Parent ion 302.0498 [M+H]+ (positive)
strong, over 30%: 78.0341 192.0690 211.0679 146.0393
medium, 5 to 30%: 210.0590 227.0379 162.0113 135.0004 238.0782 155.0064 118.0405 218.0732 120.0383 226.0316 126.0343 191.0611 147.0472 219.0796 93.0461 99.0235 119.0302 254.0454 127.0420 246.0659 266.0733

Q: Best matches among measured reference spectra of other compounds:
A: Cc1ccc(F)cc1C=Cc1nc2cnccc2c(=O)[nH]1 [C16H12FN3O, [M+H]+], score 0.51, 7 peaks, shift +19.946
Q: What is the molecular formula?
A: C15H9ClFN3O
Q: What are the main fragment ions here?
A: 238.0782 C14H9FN3+; 155.0064 C8H5ClF+; 118.0405 C6H4N3+
Q: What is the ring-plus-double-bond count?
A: 12
Q: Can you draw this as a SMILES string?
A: O=c1[nH]c(C=Cc2c(F)cccc2Cl)nc2cnccc12
Q: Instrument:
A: Bruker timsTOF Pro 2
Q: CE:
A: 60 eV
Q: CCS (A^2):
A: 170.8
